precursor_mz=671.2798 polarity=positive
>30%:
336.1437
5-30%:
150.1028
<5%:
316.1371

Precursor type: [2M+H]+. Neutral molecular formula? C16H16F3N5. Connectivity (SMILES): N#Cc1ccc(C(F)(F)F)c(NCc2nnc3n2CCCCC3)c1. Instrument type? Bruker timsTOF Pro 2. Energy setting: 40 eV. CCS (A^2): 236.3.
